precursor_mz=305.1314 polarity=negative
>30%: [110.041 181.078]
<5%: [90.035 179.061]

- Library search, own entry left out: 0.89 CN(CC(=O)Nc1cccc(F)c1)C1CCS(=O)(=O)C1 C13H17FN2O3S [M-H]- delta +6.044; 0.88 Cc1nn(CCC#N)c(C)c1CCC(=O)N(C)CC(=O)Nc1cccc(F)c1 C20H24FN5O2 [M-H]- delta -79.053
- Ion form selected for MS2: [M-H]-
- State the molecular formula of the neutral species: C16H19FN2O3
- Can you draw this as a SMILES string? O=C(CN(C)C(=O)C1CC2CCC1O2)Nc1cccc(F)c1
- MS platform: Bruker timsTOF Pro 2
- Which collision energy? 40 eV
- CCS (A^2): 171.9
